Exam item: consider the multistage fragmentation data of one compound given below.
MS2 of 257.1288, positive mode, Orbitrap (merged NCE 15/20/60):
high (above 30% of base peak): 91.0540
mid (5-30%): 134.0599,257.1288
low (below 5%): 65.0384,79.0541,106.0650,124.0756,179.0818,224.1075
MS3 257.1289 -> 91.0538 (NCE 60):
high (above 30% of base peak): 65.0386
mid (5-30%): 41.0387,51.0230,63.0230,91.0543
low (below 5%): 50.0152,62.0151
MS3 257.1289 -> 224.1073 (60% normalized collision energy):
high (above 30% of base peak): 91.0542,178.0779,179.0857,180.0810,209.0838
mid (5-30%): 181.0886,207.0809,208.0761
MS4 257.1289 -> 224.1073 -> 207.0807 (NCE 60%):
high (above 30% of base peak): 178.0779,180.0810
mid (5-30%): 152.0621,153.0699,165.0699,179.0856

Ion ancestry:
C15H17N2O2+ -(C8H10N2O2)-> C7H7+
C15H17N2O2+ -(H3NO)-> C15H14NO+ -(H3N)-> C15H11O+
ADDUCT	[M+H]+
FORMULA	C15H16N2O2
CLASS	Benzene and substituted derivatives / Phenylmethylamines
NAME	TH34
SMILES	c1cc(C(=O)NO)cc(NCc2ccccc2)c1C
